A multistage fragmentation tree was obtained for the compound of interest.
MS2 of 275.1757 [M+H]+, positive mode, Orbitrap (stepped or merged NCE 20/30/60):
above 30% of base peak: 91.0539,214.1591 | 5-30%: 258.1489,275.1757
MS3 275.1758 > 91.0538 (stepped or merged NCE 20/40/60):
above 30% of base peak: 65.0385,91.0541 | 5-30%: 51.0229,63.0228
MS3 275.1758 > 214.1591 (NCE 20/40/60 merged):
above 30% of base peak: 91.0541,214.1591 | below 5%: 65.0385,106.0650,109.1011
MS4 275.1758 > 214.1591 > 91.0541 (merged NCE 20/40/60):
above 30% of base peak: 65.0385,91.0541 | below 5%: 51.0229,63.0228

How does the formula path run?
C16H23N2O2+ -(C9H16N2O2)-> C7H7+
C16H23N2O2+ -(CH3NO2)-> C15H20N+ -(C8H13N)-> C7H7+
Formula	C16H22N2O2
Smiles	NC12CCCC(NC(=O)OCc3ccccc3)(CC1)C2
